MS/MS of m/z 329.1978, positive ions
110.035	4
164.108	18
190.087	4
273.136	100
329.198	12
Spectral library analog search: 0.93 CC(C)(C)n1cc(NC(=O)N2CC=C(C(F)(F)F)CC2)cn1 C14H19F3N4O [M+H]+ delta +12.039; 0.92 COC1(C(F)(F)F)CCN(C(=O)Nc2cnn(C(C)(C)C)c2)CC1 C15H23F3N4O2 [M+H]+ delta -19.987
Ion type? [M+H]+
Possible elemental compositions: C18H24N4O2 (+1.8 ppm), C18H32OS2 (+3.2 ppm), C10H29ClN8S (-5.8 ppm); 29 CHNOPSFCl formulas within 10 ppm
Empirical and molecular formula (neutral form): C18H24N4O2
Major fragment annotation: 273.136 C14H17N4O2+; 190.087 C11H12NO2+; 164.108 C10H14NO+; 110.035 C4H4N3O+
Please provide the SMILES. COc1cccc2c1CCN(C(=O)Nc1cnn(C(C)(C)C)c1)C2
Which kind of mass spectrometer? Bruker timsTOF Pro 2
Energy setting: 20 eV
CCS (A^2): 191.6
